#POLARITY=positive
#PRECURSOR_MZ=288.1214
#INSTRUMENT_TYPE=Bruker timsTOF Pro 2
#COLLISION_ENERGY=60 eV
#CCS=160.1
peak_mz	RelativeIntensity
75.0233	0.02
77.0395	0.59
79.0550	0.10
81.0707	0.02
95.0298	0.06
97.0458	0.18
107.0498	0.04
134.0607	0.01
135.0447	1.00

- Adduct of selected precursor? [M+H]+
- Deduce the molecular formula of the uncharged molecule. C14H16F3NO2
- Connectivity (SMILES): O=C(NCC1(C(F)(F)F)CCC1)c1occ2c1CCC2
